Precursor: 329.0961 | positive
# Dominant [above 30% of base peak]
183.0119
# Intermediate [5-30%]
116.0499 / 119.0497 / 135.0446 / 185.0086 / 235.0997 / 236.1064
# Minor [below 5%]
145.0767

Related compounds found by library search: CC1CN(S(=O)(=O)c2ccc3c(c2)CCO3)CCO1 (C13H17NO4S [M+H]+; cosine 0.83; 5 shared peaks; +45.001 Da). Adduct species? [M+H]+. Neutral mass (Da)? 328.0882. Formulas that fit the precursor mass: C17H16N2O3S (+2.0 ppm), C12H23Cl2N2O2P (+4.3 ppm), C12H20ClF2N2O2P (-9.4 ppm); 79 CHNOPSFCl formulas within 10 ppm. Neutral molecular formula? C17H16N2O3S. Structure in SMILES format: CN(Cc1cccc(C#N)c1)S(=O)(=O)c1ccc2c(c1)CCO2. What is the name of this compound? N-[(3-cyanophenyl)methyl]-N-methyl-2,3-dihydro-1-benzofuran-5-sulfonamide. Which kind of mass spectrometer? Bruker timsTOF Pro 2. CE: 20 eV. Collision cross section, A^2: 171.6.
